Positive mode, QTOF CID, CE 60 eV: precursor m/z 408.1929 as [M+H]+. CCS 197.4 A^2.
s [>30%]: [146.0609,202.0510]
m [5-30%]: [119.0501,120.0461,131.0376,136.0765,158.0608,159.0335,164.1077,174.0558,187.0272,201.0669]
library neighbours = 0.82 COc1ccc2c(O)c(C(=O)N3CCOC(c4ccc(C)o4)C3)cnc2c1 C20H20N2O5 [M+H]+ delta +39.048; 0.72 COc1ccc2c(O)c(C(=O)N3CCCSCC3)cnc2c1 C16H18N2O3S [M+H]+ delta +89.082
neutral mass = 407.1845
formula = C23H25N3O4
fragments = 202.0510 C11H8NO3+, 201.0669 C11H9N2O2+, 159.0335 C9H5NO2+, 146.0609 C9H8NO+, 136.0765 C8H10NO+
smiles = CCOc1ccccc1N1CCN(C(=O)c2cnc3cc(OC)ccc3c2O)CC1
